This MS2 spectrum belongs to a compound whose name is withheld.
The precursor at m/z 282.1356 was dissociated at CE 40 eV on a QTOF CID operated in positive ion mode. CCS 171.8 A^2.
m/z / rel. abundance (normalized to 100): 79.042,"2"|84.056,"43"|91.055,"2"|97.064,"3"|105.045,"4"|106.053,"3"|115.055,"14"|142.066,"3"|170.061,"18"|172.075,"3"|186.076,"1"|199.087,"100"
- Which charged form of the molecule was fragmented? [M+H]+
- Neutral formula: C15H15N5O
- SMILES: Cn1nncc1CNc1ccc(Oc2ccccc2)cn1
